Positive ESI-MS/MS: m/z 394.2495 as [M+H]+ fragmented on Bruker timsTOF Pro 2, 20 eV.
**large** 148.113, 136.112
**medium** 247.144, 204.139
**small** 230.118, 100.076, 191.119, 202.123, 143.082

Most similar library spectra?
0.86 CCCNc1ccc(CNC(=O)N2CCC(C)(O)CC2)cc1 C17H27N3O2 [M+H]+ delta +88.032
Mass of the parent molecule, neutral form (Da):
393.2416
What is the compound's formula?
C24H31N3O2
Give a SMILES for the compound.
C1CCC2OC(c3ccccc3)CC2N1C(=O)NCc1ccc(NCCC)cc1
